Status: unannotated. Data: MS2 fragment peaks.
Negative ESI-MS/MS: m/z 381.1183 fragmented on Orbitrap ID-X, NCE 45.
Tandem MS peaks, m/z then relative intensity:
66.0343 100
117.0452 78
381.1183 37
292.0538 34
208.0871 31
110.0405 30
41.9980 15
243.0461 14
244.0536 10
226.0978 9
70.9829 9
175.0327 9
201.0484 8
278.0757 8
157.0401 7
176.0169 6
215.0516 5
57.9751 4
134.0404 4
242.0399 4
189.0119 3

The [M-H]- assignment implies a neutral mass of 381.1183 + 1.0073 = 382.1256 Da.
Formula: C20H19FN4OS, -2.1 ppm, RDBE 13 (one of 68 candidates at 5 ppm).
Peak-by-peak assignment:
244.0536 C12H10N3OS-, loss of C8H8FN
243.0461 C12H9N3OS-, loss of C8H9FN
175.0327 C9H7N2S-, loss of C11H11FN2O
157.0401 C9H5N2O-, loss of C11H13FN2S
134.0404 C8H5FN-, loss of C12H13N3OS
110.0405 C6H5FN-, loss of C14H13N3OS
66.0343 C4H4N-, loss of C16H14FN3OS
41.9980 CNO-, loss of C19H18FN3S; cyanate
Putative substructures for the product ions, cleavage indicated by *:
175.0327 *c1csc(Nc2ccccc2)n1
110.0405 *N(*)c1ccccc1F
With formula C20H19FN4OS, the structure that explains the spectrum is O=C(c1csc(Nc2ccccc2)n1)N1CCN(c2ccccc2F)CC1.
